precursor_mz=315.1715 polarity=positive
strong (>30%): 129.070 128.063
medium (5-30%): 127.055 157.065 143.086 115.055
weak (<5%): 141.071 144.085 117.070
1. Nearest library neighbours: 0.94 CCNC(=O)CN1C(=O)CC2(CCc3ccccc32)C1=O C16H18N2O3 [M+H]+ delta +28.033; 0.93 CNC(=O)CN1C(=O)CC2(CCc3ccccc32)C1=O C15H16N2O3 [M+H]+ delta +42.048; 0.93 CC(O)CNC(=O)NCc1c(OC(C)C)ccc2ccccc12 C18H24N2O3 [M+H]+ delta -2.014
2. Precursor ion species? [M+H]+
3. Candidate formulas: C12H28Cl2N4O (+0.7 ppm), C9H24FN6O3P (+3.4 ppm), C18H22N2O3 (+3.8 ppm), C13H28FO5P (-5.1 ppm); 36 CHNOPSFCl formulas within 10 ppm
4. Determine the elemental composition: C18H22N2O3
5. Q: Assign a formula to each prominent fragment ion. 157.065 C11H9O+; 143.086 C11H11+; 129.070 C10H9+; 128.063 C10H8+; 127.055 C10H7+
6. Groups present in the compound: amide, imide, benzene ring
7. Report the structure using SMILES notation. CC(C)CNC(=O)CN1C(=O)CC2(CCc3ccccc32)C1=O
8. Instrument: Bruker timsTOF Pro 2
9. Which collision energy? 60 eV
10. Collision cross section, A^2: 176.9
